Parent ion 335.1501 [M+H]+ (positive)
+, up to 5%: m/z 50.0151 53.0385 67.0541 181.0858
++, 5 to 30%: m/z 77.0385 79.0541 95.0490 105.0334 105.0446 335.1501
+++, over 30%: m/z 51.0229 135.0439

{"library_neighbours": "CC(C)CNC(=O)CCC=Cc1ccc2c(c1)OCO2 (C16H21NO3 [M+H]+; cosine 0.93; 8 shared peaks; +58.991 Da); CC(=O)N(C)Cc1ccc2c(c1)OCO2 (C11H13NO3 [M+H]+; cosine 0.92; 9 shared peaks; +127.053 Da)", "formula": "C19H18N4O2", "fragments": "135.0439 C8H7O2+; 105.0334 C7H5O+; 95.0490 C6H7O+; 79.0541 C6H7+; 77.0385 C6H5+", "rdbe": "13", "groups": "benzene ring", "smiles": "Cc1ccc(-c2nnc(C)c(NCc3ccc4c(c3)OCO4)n2)cc1", "name": "N-[(2H-1,3-BENZODIOXOL-5-YL)METHYL]-6-METHYL-3-(4-METHYLPHENYL)-1,2,4-TRIAZIN-5-AMINE", "instrument": "Orbitrap ID-X, MSn scans merged into one pseudo-MS2", "collision_energy": "NCE 20/30/40/60 merged"}
